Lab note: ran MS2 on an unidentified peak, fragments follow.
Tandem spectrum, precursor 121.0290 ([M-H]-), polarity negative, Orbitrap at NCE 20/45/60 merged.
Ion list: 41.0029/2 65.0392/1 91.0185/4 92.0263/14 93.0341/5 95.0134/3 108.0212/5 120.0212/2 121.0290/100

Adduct [M-H]- -> M = 121.0290 + 1.0073 = 122.0363 Da
The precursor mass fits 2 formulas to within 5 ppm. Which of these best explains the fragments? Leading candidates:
C2H7ClN4 +2.9 ppm, 0%
C7H6O2 -4.1 ppm, 100%
Second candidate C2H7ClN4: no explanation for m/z 92.0263. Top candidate C7H6O2: C6H4O-.
Fragment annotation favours C7H6O2, with a -4.1 ppm error and RDBE of 5.
Fragment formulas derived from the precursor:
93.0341 C6H5O-, loss of carbon monoxide (CO)
92.0263 C6H4O-, loss of CHO
91.0185 C6H3O-, loss of formaldehyde (CH2O)
Fragments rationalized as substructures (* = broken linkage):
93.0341 *c1ccc(O)cc1
92.0263 *c1ccc(O)cc1
91.0185 *c1ccc(O)cc1
Compound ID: 4-hydroxybenzaldehyde; molecular formula C7H6O2; SMILES O=Cc1ccc(O)cc1
Chemotaxonomic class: Carbonyl compounds
Reported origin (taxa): Gastrodia elata, Vanilla planifolia, Zanthoxylum ailanthoides and others
